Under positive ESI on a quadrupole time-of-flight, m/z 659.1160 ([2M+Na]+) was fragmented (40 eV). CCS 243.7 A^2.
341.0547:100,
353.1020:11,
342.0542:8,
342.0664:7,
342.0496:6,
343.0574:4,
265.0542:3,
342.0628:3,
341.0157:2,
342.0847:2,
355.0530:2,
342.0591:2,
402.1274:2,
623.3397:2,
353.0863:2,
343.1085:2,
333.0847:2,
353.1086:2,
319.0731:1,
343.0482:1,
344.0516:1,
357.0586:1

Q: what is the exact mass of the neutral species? 318.0638
Molecular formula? C16H12F2N2OS
